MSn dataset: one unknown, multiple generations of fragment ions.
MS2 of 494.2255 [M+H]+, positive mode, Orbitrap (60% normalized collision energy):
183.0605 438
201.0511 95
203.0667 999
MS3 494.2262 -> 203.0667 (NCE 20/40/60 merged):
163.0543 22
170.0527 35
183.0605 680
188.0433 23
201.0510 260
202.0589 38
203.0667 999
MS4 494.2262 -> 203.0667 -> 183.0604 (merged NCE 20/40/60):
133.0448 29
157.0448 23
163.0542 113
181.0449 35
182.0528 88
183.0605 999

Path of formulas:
C28H30F2N3O3+ -(C15H21N3O3)-> C13H9F2+ -(FH)-> C13H8F+
{"formula": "C28H29F2N3O3", "smiles": "COC(=O)C(Cc1ccccc1)NC(=O)N1CCN(C(c2ccc(F)cc2)c2ccc(F)cc2)CC1"}
